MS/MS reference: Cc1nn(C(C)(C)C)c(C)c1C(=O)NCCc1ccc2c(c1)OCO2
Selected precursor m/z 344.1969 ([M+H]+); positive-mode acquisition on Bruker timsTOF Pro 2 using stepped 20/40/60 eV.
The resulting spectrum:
| m/z | INTENSITY | ion |
| ----- | ----- | ----- |
| 288.1351 | 100 | C15H18N3O3+ |
| 123.0557 | 98 | C6H7N2O+ |
| 97.0763 | 22 | C5H9N2+ |
| 91.0545 | 15 | C7H7+ |
| 149.0602 | 11 | C9H9O2+ |
| 119.0497 | 9 | C8H7O+ |
| 344.1966 | 5 | C19H26N3O3+ |
| 96.0683 | 3 | C5H8N2+ |
| 95.0604 | 3 | C5H7N2+ |
Ion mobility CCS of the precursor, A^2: 187.2
